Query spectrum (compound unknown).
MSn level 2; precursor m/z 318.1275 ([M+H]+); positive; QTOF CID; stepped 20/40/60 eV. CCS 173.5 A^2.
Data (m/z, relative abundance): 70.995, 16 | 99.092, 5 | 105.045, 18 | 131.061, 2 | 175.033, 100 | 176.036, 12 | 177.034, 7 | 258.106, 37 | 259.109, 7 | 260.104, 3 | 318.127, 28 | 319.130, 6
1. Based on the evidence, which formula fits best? C16H19N3O2S
2. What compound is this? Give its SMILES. COC(=O)C1CCCCN1Cc1csc(-c2ccccn2)n1
3. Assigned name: methyl (2R)-1-{[2-(pyridin-2-yl)-1,3-thiazol-4-yl]methyl}piperidine-2-carboxylate
